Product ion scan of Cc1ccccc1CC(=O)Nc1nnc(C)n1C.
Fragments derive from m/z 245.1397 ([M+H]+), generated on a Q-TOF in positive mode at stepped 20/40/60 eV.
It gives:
77.039; 7 (C6H5+)
79.054; 4 (C6H7+)
103.054; 3 (C8H7+)
105.070; 26 (C8H9+)
113.083; 100 (C4H9N4+)
245.140; 18 (C13H17N4O+)
Collision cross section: 153.3
